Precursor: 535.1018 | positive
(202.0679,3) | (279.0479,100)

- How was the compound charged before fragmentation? [2M+Na]+
- Formula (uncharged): C10H7F3N4O
- Which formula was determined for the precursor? C20H14F6N8NaO2+
- MS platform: Bruker timsTOF Pro 2
- Which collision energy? 20/40/60 eV combined
